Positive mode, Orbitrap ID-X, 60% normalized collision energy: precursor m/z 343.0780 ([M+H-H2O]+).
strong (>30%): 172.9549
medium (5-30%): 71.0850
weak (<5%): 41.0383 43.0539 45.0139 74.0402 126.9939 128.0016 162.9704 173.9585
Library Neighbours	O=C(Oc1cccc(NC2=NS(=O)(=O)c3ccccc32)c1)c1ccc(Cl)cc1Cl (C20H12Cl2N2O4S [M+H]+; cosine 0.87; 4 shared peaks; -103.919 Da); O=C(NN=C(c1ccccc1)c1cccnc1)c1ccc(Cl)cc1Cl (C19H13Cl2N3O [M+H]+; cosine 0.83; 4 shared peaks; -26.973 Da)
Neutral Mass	360.0815
Formula	C14H19BCl2N2O4
Precursor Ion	C14H18BCl2N2O3+
Fragments	172.9549 C7H3Cl2O+, 71.0850 C5H11+, 45.0139 BH2O2+, 43.0539 C3H7+, 41.0383 C3H5+
Rdbe	6
Smiles	CC(C)CC(NC(=O)CNC(=O)c1cc(Cl)ccc1Cl)B(O)O
Name	Ixazomib
